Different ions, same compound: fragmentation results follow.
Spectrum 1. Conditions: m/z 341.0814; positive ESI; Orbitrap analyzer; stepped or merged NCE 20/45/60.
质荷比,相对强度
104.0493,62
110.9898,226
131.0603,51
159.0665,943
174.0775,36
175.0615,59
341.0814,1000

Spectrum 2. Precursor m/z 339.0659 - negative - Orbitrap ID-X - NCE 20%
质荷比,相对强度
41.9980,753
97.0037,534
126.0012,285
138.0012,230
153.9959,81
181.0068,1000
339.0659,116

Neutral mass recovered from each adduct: 340.0741 from 341.0814 as [M+H]+; 340.0732 from 339.0659 as [M-H]-.
What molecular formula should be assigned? C15H12N6O2S
Major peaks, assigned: from the [M+H]+ precursor, 174.0775 C8H8N5+; 110.9898 C5H3OS+
SMILES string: Cn1nnc2ccc(-c3noc(CNC(=O)c4cccs4)n3)cc21
